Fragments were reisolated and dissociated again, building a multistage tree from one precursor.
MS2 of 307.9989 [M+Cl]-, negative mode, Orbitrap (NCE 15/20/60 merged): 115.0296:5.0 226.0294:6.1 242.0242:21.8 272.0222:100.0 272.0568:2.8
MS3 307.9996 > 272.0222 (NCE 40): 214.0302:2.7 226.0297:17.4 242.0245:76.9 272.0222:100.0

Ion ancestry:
C13H8Cl2N3O2- -(ClH)-> C13H7ClN3O2-
Give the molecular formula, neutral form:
C13H8ClN3O2
Q: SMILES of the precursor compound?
O=[N+]([O-])c1ccc2nc(-c3ccc(Cl)cc3)[nH]c2c1
